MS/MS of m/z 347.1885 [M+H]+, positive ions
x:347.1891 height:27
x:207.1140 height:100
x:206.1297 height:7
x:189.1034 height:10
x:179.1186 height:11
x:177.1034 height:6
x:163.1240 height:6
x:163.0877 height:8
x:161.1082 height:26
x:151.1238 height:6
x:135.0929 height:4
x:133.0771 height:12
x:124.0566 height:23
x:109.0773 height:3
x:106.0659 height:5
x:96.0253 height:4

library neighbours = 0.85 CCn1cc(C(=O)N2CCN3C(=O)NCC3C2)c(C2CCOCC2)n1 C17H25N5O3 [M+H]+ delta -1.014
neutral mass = 346.1805
formula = C18H23FN4O2
smiles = c1(C2CCOCC2)nn(CC)cc1C(=O)NC(C)c1cncc(F)c1
name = 1-ethyl-N-[1-(5-fluoropyridin-3-yl)ethyl]-3-(oxan-4-yl)-1H-pyrazole-4-carboxamide
instrument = Bruker timsTOF Pro 2
collision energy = 20/40/60 eV combined
ccs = 181.3
